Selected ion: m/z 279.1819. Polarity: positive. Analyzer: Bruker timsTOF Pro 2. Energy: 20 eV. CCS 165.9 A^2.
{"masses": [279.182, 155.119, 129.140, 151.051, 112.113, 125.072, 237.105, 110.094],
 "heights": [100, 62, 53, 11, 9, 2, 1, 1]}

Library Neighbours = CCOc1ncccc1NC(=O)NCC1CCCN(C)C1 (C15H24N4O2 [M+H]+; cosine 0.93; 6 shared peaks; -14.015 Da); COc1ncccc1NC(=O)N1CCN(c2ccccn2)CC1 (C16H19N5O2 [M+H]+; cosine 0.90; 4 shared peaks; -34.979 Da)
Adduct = [M+H]+
Candidate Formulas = C14H22N4O2 (+1.2 ppm), C12H27N2O3P (-4.7 ppm), C13H26O6 (+6.1 ppm); 7 CHNOPSFCl formulas within 10 ppm
Formula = C14H22N4O2
Fragments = 155.119 C8H15N2O+, 151.051 C7H7N2O2+, 129.140 C7H17N2+
Smiles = COc1ncccc1NC(=O)NCC1CCCN(C)C1
